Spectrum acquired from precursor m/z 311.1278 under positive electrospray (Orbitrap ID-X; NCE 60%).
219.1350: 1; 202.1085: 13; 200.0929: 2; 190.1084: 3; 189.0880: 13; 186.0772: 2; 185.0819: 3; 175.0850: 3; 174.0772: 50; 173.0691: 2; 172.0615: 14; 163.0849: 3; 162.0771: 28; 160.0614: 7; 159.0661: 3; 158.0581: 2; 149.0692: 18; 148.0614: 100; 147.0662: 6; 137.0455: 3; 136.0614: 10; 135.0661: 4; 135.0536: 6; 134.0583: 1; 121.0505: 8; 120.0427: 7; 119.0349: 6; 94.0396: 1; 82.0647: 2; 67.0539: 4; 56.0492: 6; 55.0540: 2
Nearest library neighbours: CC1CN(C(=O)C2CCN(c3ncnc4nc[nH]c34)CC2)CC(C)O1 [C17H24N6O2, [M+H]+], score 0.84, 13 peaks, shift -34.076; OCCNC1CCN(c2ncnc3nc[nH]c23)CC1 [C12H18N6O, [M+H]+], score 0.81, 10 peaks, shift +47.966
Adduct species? [M+H]+
Formula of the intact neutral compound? C12H18N6O2S
What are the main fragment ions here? 202.1085 C10H12N5+, 189.0880 C8H9N6+, 174.0772 C8H8N5+, 172.0615 C8H6N5+, 162.0771 C7H8N5+, 149.0692 C6H7N5+, 148.0614 C6H6N5+, 136.0614 C5H6N5+
Is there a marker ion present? 136.0614 = protonated adenine
Resolved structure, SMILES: CCS(=O)(=O)NC1CCN(c2ncnc3nc[nH]c23)CC1
